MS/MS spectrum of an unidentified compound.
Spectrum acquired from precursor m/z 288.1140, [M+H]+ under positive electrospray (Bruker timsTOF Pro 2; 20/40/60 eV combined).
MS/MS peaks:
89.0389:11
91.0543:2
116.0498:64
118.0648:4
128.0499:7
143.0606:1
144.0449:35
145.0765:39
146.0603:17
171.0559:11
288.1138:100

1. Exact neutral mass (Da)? 287.1059
2. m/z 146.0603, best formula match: C9H8NO+
3. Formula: C18H13N3O
4. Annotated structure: O=C(Nc1ccc2ncccc2c1)c1cccc2[nH]ccc12
